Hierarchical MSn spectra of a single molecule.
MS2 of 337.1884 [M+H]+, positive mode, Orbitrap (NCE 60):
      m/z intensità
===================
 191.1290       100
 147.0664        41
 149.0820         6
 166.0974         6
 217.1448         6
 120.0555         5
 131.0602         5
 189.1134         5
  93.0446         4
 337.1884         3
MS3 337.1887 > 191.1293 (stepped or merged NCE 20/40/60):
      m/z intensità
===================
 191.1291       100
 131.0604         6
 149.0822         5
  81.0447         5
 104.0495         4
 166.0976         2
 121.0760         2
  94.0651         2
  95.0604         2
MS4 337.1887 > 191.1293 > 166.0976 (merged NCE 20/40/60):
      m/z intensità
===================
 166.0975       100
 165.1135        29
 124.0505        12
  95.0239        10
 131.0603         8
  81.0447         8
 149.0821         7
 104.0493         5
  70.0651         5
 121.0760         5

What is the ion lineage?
C17H21N8+ -(C7H6N4)-> C10H15N4+
{"formula": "C17H20N8", "smiles": "N#Cc1nccnc1N1CCN(c2nccc(N3CCCC3)n2)CC1"}
